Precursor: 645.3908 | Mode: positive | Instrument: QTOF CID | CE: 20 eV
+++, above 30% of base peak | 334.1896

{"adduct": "[2M+Na]+", "neutral_mass": "311.1998", "formula": "C19H25N3O"}
